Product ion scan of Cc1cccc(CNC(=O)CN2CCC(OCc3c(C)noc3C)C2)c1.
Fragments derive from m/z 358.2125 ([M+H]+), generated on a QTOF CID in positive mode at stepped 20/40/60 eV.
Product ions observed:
over 30%: 100.0763 [C5H10NO+], 110.0606 [C6H8NO+], 249.1607 [C14H21N2O2+]
5 to 30%: 68.0505 [C4H6N+], 98.0607 [C5H8NO+], 105.0705 [C8H9+], 247.1450 [C14H19N2O2+], 358.2135 [C20H28N3O3+]
up to 5%: 82.0660 [C5H8N+], 209.1293 [C11H17N2O2+]
Ion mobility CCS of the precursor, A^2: 193.7
